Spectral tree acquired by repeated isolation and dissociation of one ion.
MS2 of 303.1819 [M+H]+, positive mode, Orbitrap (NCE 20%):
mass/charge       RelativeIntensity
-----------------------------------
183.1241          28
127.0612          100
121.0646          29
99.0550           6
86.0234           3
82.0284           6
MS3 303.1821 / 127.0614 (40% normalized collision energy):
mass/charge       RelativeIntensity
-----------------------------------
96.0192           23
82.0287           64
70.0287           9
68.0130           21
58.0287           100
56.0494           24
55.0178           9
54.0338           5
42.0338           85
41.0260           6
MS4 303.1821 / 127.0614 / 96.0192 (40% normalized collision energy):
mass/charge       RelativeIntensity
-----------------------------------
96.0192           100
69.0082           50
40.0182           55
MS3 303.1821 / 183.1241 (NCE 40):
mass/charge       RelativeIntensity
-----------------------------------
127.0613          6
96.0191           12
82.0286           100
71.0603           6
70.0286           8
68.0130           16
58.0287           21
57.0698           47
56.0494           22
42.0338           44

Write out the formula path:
C16H23N4O2+, minus C12H16O gives C4H7N4O+, minus CH5N gives C3H2N3O+
C16H23N4O2+, minus C8H8O gives C8H15N4O+
{"formula": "C16H22N4O2", "smiles": "CC(c1cccc(O)c1)N(C)C(=O)c1cn(C(C)(C)C)nn1"}
